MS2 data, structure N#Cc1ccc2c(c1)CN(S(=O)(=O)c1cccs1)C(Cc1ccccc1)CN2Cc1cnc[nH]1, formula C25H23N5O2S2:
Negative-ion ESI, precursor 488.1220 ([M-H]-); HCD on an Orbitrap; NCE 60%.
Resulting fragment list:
143.061	100;
146.958	98;
82.996	88;
141.046	69;
161.969	23;
116.050	15;
169.064	11;
264.016	5;
77.965	4;
173.043	3
